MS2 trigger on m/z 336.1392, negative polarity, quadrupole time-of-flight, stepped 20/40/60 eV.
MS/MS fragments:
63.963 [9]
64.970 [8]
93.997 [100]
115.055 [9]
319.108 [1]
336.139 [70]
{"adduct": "[M-H]-", "formula": "C16H23N3O3S", "fragments": "115.055 C9H7-, 93.997 CH4NO2S-, 63.963 O2S-", "groups": "amide, primary amine, sulfonamide, benzene ring, piperidine", "smiles": "CNS(=O)(=O)C1CCCN(C(=O)C2(N)Cc3ccccc3C2)C1"}
